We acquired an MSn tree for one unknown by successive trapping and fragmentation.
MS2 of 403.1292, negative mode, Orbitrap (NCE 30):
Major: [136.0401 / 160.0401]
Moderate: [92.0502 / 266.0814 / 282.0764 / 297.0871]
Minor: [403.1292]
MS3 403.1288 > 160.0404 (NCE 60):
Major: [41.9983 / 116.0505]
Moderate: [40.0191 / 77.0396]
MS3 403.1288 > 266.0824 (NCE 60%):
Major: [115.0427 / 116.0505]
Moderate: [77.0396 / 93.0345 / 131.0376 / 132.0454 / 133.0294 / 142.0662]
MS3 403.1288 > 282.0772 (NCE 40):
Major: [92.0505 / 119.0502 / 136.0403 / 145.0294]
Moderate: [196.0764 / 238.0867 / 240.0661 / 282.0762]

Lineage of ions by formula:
C23H19N2O5- -(C14H13NO3)-> C9H6NO2-
C23H19N2O5- -(C7H7NO2)-> C16H12NO3-
C23H19N2O5- -(C7H7NO)-> C16H12NO4-
adduct	[M-H]-
formula	C23H20N2O5
class	Carboxylic acids and derivatives / Amino acids, peptides, and analogues
name	bentiromide
smiles	c1(CC(NC(=O)c2ccccc2)C(=O)Nc2ccc(C(=O)O)cc2)ccc(O)cc1
